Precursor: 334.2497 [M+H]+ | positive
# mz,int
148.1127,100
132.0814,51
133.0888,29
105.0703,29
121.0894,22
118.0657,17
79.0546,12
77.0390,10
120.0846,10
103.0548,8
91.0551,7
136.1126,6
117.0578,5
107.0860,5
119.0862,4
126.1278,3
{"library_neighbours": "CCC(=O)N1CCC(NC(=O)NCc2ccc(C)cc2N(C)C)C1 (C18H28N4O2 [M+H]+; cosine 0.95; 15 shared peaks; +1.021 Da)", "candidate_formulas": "C16H32FN3O3 (-1.0 ppm), C19H31N3O2 (+2.4 ppm), C16H35N3O2S (-7.7 ppm), C24H31N (-9.7 ppm), C17H30F3N3 (+9.7 ppm); 11 CHNOPSFCl formulas within 10 ppm", "formula": "C19H31N3O2", "name": "N-{[2-(dimethylamino)-4-methylphenyl]methyl}-4-ethyl-4-(hydroxymethyl)piperidine-1-carboxamide", "smiles": "CCC1(CO)CCN(C(=O)NCc2ccc(C)cc2N(C)C)CC1", "instrument": "Bruker timsTOF Pro 2", "collision_energy": "60 eV", "ccs": "188.5"}
